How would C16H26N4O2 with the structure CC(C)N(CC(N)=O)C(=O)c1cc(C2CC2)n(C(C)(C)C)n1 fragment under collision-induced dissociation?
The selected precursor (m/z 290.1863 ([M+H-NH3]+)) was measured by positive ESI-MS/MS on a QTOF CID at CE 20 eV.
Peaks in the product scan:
206.1307   100 "C11H16N3O+" | 135.0560   40 "C7H7N2O+"
191.1191   30 "C11H15N2O+" | 234.1215   12
Collision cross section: 176.3
